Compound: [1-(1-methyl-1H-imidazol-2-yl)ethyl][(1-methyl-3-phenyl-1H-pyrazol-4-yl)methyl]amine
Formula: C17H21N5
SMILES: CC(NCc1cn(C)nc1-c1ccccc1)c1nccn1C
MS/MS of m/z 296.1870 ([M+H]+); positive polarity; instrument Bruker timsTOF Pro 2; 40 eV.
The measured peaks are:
77.0393; 2 | 83.0611; 4 | 103.0546; 11 | 109.0765; 21 | 115.0546; 11 | 116.0513; 6 | 117.0702; 3 | 127.0546; 9 | 130.0656; 46 | 142.0658; 3 | 143.0716; 4 | 144.0812; 18 | 154.0656; 15 | 156.0685; 8 | 170.0844; 3 | 171.0923; 100
